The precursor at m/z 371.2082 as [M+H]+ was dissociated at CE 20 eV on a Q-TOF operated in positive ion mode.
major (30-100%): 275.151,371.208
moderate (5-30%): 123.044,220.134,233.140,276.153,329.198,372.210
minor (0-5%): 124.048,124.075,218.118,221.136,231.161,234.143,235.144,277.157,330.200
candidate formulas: C13H32ClN6O2P (-1.0 ppm), C20H26N4O3 (+1.2 ppm), C16H34O7S (-4.3 ppm); 57 CHNOPSFCl formulas within 10 ppm
formula: C20H26N4O3
precursor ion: C20H27N4O3+
fragments: 329.198 C18H25N4O2+; 275.151 C14H19N4O2+; 235.144 C13H19N2O2+; 233.140 C12H17N4O+; 231.161 C13H19N4+; 220.134 C13H18NO2+; 123.044 C7H7O2+
smiles: CC(=O)N(Cc1cncnc1)C1CCCN(C(=O)c2oc(C)cc2C)CC1
